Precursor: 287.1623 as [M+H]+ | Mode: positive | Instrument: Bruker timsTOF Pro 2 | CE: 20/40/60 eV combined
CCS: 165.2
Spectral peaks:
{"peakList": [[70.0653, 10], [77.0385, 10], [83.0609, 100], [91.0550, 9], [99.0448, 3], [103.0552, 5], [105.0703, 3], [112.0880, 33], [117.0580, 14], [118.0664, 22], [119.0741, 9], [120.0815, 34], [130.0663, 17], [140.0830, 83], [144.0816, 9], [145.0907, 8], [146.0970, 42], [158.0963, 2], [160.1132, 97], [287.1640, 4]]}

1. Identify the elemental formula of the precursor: C14H19N6O+
2. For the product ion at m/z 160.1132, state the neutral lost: C3H5N5O
3. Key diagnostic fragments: 91.0550 = benzyl/tropylium; 77.0385 = phenyl
4. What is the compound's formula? C14H18N6O
5. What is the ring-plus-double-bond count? 9
6. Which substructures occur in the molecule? amide, aniline nitrogen, benzene ring
7. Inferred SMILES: CC(CNC(=O)Cn1cnnn1)N1CCc2ccccc21
